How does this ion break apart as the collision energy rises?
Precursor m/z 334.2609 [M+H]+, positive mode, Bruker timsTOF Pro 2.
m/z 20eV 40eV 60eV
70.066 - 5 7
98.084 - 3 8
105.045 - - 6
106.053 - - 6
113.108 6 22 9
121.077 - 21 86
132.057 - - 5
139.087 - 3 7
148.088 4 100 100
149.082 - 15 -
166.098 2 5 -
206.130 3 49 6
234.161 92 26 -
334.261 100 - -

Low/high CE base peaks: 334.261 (C18H32N5O+) / 148.088 (C8H10N3+).
{"fragments": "234.161 C13H20N3O+; 206.130 C11H16N3O+; 148.088 C8H10N3+; 121.077 C7H9N2+; 113.108 C6H13N2+", "formula": "C18H31N5O", "smiles": "CN1CCN(CCC(C)(C)NC(=O)c2cc(N(C)C)ccn2)CC1"}
